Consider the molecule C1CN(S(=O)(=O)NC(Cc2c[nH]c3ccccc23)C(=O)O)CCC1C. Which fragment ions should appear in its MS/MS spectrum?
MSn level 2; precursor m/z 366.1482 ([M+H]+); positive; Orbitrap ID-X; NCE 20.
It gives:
strong (>30%): 188.071 [C11H10NO2+] 159.092 [C10H11N2+] 100.112 [C6H14N+]
medium (5-30%): 98.096 [C6H12N+] 320.142 [C16H22N3O2S+] 157.076 [C10H9N2+] 366.147 [C17H24N3O4S+] 87.092 221.038 [C10H9N2O2S+] 146.060
weak (<5%): 179.085 [C6H15N2O2S+] 130.065 [C9H8N+] 267.043 [C11H11N2O4S+] 223.054 [C10H11N2O2S+] 140.143 203.081 [C11H11N2O2+] 144.081 [C10H10N+]
